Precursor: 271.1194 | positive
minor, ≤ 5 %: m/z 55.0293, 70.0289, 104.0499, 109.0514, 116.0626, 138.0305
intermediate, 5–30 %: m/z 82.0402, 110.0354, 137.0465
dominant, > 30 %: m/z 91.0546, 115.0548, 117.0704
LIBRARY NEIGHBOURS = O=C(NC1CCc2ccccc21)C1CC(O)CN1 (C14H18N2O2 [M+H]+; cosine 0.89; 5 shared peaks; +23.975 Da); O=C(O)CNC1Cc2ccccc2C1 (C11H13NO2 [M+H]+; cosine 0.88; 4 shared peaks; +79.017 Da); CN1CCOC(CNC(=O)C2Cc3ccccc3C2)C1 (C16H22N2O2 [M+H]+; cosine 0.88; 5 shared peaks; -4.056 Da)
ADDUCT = [M+H]+
NEUTRAL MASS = 270.1117
CANDIDATE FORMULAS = C14H14N4O2 (+1.7 ppm), C9H17F3N4S (-1.8 ppm), C10H19FO7 (+2.4 ppm), C11H15FN4O3 (-2.6 ppm), C9H15ClN8 (+4.8 ppm); 11 CHNOPSFCl formulas within 5 ppm
FORMULA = C14H14N4O2
FRAGMENTS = 138.0305 C5H4N3O2+, 137.0465 C5H5N4O+, 117.0704 C9H9+, 116.0626 C9H8+, 115.0548 C9H7+, 110.0354 C4H4N3O+, 104.0499 C7H6N+, 91.0546 C7H7+
SMILES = O=C(NO)c1cnc(NC2(c3ccccc3)CC2)nc1
INSTRUMENT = Orbitrap ID-X
COLLISION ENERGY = NCE 60%
